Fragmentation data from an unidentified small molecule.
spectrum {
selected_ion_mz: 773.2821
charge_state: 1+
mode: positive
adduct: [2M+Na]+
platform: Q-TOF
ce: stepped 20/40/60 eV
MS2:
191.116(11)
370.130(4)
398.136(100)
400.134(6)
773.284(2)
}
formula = C18H22ClN5O2
name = 2-{1-[1-(3-chlorophenyl)-1H-1,2,3-triazole-4-carbonyl]piperidin-2-yl}-N-ethylacetamide
smiles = CCNC(=O)CC1CCCCN1C(=O)c1cn(-c2cccc(Cl)c2)nn1
